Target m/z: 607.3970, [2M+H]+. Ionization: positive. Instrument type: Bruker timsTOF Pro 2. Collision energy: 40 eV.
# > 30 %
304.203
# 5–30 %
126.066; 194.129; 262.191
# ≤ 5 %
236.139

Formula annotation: C17H25N3O2. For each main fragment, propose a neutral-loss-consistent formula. 304.203 C17H26N3O2+, 262.191 C15H24N3O+, 194.129 C10H16N3O+. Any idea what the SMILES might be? O=C1CC(c2noc(CCC3CCC3)n2)CN1CC1CCC1. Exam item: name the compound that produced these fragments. 4-[5-(2-cyclobutylethyl)-1,2,4-oxadiazol-3-yl]-1-(cyclobutylmethyl)pyrrolidin-2-one.
